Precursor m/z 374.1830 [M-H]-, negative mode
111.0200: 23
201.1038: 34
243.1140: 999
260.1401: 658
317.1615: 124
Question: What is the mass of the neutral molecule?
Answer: 375.1907
Question: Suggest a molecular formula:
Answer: C18H25N5O4
Question: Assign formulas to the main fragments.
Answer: 317.1615 C16H21N4O3-, 260.1401 C14H18N3O2-, 243.1140 C14H15N2O2-, 201.1038 C12H13N2O-
Question: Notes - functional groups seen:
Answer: amide; imide; tertiary amine; urea; benzene ring
Question: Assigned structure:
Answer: C1(CN(CC(=O)NC(=O)NC)CC(=O)NC(=O)NC)(c2ccccc2)CC1
Question: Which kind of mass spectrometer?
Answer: Bruker timsTOF Pro 2
Question: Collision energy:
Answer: 20/40/60 eV combined
Question: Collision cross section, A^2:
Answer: 187.4
